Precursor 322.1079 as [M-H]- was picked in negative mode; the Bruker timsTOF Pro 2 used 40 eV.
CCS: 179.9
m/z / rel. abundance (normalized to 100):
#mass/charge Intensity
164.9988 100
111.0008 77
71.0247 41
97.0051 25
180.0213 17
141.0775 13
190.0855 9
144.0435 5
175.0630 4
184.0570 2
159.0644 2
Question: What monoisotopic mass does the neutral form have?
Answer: 323.1149
Question: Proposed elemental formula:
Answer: C14H18ClN5O2
Question: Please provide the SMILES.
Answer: CC(NC(=O)NCc1nc(N(C)C)no1)c1ccc(Cl)cc1
